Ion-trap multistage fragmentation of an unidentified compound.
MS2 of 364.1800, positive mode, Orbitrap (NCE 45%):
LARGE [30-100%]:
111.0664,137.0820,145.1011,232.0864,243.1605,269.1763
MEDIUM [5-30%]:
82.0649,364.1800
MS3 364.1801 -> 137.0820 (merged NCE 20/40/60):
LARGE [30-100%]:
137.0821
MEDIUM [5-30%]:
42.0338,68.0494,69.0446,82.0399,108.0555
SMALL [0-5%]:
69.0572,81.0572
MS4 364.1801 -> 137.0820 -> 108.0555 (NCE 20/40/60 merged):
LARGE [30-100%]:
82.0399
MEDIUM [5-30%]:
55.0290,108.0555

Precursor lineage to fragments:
C17H26N5O2S+ -(C11H17NO2S)-> C6H9N4+ -(CH3N)-> C5H6N3+
Which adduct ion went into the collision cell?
[M+H]+
Molecular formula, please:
C17H25N5O2S
Output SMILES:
Cc1ccc(C2CCN(c3nnc(C(C)NS(C)(=O)=O)n3C)C2)cc1
